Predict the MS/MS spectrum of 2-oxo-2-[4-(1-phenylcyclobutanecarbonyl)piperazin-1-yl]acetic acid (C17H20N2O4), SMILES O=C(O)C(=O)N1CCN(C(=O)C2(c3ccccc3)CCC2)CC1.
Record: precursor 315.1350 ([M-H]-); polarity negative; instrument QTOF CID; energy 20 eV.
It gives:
dominant: m/z 243.151
intermediate: m/z 315.135 / 287.140 / 161.109 / 132.082 / 98.061
minor: m/z 225.140 / 188.109
